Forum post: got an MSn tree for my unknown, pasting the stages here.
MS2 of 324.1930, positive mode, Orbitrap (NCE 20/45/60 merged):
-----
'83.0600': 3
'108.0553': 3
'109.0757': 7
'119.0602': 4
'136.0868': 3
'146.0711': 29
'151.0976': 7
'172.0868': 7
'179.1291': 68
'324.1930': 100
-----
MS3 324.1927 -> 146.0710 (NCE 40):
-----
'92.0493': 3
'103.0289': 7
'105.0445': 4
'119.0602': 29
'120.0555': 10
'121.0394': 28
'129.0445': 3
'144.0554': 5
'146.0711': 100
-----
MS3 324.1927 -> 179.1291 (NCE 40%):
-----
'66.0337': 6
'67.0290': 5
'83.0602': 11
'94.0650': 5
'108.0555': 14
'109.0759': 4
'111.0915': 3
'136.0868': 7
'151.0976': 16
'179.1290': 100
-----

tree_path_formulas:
C17H22N7+ -(C9H14N4)-> C8H8N3+
C17H22N7+ -(C8H7N3)-> C9H15N4+
Note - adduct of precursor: [M+H]+
Candidate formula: C17H21N7
Please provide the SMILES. CCNc1cc(C)nc(N2CCN(c3cc(C#N)ccn3)CC2)n1
